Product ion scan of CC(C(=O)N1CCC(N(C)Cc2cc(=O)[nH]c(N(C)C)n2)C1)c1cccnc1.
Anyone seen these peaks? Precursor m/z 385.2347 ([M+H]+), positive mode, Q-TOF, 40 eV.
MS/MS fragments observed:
[106.0656,42]
[113.1080,7]
[124.0881,7]
[134.0606,42]
[140.0827,9]
[154.0983,10]
[167.0935,22]
[182.1168,58]
[183.1251,35]
[203.1188,100]
[207.1254,30]
[385.2359,37]
